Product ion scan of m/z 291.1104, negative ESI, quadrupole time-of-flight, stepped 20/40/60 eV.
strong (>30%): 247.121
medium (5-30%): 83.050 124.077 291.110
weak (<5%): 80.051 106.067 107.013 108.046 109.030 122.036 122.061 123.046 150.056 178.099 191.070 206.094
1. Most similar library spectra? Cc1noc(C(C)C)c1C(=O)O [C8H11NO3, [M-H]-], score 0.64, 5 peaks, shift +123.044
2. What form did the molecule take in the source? [M-H]-
3. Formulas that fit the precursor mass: C13H16N4O4 (+1.8 ppm), C12H21ClN2O4 (-4.5 ppm), C13H16F4N2O (-7.5 ppm), C10H20N4O4S (-9.8 ppm); 26 CHNOPSFCl formulas within 10 ppm
4. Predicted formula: C13H16N4O4
5. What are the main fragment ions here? 247.121 C12H15N4O2-; 124.077 C7H10NO-; 106.067 C7H8N-
6. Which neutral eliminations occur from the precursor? CO2 (carbon dioxide) to 247.121
7. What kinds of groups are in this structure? carboxylic acid; amide; pyrazole
8. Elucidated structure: Cc1noc(C)c1C(C)C(=O)Nc1cnn(CC(=O)O)c1
